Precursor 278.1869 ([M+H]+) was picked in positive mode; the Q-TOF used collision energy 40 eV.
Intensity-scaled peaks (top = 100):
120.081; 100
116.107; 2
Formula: C15H23N3O2
Fragments: 120.081 C8H10N+
Groups: urea, pyridine, morpholine
Smiles: C(=O)(NCCc1ccncc1C)N1CCOCC1CC
